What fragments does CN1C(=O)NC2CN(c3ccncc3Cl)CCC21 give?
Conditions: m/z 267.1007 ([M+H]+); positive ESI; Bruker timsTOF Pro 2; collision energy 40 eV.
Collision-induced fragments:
High, above 30% of base peak | 141.0221
Mid, 5-30% | 267.1012 129.0221 111.0560 193.0536 128.0149 114.0111 239.0703 96.0816
Low, below 5% | 139.0872 183.0562 155.0372 113.0038 203.0938 139.0066 127.0191 208.0281 160.0874 167.0379 236.0591
